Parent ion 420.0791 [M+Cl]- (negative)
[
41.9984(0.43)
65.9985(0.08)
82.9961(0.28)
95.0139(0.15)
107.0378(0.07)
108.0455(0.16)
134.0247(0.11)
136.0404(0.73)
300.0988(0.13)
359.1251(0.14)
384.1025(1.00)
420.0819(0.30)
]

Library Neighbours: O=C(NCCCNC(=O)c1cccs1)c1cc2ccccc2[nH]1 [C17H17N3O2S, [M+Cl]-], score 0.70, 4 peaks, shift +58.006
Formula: C19H19N3O4S
Fragments: 384.1025 C19H18N3O4S-; 136.0404 C7H6NO2-; 108.0455 C6H6NO-; 82.9961 C4H3S-; 41.9984 CNO-
Smiles: O=C(NC1CC2CC1N(C(=O)Nc1ccc3c(c1)OCO3)C2)c1cccs1
Instrument: Orbitrap ID-X, MSn scans merged into one pseudo-MS2
Collision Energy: NCE 15/20/40/60 merged
